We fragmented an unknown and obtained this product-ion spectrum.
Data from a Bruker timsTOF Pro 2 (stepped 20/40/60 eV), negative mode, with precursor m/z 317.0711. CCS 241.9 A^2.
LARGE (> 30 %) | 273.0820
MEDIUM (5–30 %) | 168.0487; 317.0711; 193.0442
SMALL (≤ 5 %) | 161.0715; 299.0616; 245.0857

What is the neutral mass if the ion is [M-H]-? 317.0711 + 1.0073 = 318.0784 Da.
Mass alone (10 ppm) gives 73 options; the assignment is C14H14N4O3S, error -0.9 ppm, RDBE 10.
Can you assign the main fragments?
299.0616 C14H11N4O2S-, loss of water (H2O)
273.0820 C13H13N4OS-, loss of carbon dioxide (CO2)
193.0442 C9H9N2OS-, loss of C5H4N2O2
Explained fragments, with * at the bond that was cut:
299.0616 *C(=O)C1CCCCN1C(=O)c1csc(-c2ncccn2)n1
273.0820 *C1CCCCN1C(=O)c1csc(-c2ncccn2)n1
193.0442 *c1nc(C(=O)N2CCCCC2*)cs1
Correct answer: O=C(O)C1CCCCN1C(=O)c1csc(-c2ncccn2)n1 with formula C14H14N4O3S
